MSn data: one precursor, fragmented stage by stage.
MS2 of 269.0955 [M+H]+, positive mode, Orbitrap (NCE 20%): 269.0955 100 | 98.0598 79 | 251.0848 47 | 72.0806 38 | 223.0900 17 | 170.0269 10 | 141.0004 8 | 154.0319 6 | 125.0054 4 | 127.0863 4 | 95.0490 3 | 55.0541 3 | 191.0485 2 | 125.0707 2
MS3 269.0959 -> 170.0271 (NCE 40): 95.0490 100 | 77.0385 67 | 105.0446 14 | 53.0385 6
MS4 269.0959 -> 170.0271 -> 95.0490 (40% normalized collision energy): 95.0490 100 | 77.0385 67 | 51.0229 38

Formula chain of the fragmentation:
C12H17N2O3S+ -(C5H9NO)-> C7H8NO2S+ -(CHNOS)-> C6H7O+
1. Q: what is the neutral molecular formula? C12H16N2O3S
2. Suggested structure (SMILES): O=C(CNS(=O)(=O)c1ccccc1)N1CCCC1
